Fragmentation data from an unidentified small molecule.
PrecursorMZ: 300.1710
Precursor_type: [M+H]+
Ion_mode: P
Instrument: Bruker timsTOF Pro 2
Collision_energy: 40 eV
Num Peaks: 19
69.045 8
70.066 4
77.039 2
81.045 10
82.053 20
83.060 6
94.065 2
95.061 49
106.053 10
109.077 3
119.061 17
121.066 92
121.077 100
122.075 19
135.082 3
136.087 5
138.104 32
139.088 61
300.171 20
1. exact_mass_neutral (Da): 299.1634
2. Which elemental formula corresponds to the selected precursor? C17H22N3O2+
3. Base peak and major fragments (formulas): 138.104 C7H12N3+, 122.075 C8H10O+, 121.077 C7H9N2+, 121.066 C8H9O+, 119.061 C7H7N2+, 95.061 C5H7N2+, 82.053 C4H6N2+, 81.045 C4H5N2+
4. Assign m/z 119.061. C7H7N2+
5. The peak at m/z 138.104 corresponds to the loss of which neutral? C10H10O2
6. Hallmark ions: 121.066 = methoxybenzyl
7. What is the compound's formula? C17H21N3O2
8. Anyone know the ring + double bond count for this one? 9
9. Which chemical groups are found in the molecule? amide; methoxy; benzene ring; imidazole
10. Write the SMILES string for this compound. COc1ccc(CCC(=O)NC2CCc3nccn3C2)cc1
